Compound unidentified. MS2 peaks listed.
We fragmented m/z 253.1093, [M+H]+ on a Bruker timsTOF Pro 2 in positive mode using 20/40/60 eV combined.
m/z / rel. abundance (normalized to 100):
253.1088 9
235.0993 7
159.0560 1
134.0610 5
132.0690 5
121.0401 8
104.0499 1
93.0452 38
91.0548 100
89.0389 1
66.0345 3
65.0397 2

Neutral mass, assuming [M+H]+: 253.1093 - 1.0073 = 252.1020 Da.
With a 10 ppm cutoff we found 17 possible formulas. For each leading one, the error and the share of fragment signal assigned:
C11H13FN4O2 -0.9 ppm, 100%
C12H17N2O2P -2.9 ppm, 100%
C14H12N4O +3.6 ppm, 100%
Tie-break: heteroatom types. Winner C14H12N4O (+3.6 ppm, RDBE 11); runner-up C11H13FN4O2 needs more element kinds.
Product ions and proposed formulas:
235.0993 C14H11N4+, loss of water (H2O)
132.0690 C8H8N2+, loss of C6H5N2O
93.0452 C5H5N2+, loss of C9H8N2O
91.0548 C7H7+, loss of C7H6N4O; benzyl/tropylium
Conclusion: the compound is Cc1cnc(-c2nc(Cc3ccccc3)no2)cn1, formula C14H12N4O.
